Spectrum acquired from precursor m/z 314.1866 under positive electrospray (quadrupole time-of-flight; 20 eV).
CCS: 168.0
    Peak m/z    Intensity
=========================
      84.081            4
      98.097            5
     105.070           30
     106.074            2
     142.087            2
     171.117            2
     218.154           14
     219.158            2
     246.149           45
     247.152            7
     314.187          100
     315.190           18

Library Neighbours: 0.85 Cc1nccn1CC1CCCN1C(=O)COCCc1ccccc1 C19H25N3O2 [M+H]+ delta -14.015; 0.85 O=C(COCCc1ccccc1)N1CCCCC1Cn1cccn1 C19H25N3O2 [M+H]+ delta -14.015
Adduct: [M+H]+
Formula: C18H23N3O2
Diagnostic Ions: 84.081 = tetrahydropyridinium (piperidine type)
Name: 1-[3-(1H-imidazol-1-yl)piperidin-1-yl]-2-(2-phenylethoxy)ethan-1-one
Smiles: C(OCCc1ccccc1)C(=O)N1CCCC(n2ccnc2)C1
